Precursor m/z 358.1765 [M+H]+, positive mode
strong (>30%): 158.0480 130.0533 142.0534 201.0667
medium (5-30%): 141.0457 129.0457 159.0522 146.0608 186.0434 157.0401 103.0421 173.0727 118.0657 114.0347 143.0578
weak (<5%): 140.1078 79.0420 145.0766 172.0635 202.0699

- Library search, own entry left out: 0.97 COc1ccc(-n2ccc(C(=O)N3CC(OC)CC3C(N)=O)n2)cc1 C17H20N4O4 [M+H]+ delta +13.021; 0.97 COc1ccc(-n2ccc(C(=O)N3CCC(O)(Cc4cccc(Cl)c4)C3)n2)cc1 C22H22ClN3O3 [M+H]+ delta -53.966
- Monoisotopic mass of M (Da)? 357.1689
- Possible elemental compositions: C11H25ClFN7O3 (+0.2 ppm), C19H23N3O4 (+1.0 ppm), C15H29ClFNO5 (-7.3 ppm); 55 CHNOPSFCl formulas within 10 ppm
- Write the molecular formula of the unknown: C19H23N3O4
- Proposed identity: 3-{1-[1-(4-methoxyphenyl)-1H-pyrazole-3-carbonyl]piperidin-2-yl}propanoic acid
- Structure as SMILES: C(CC(=O)O)C1CCCCN1C(=O)c1ccn(-c2ccc(OC)cc2)n1
- Which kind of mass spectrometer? Bruker timsTOF Pro 2
- CE: 60 eV
- CCS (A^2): 188.3
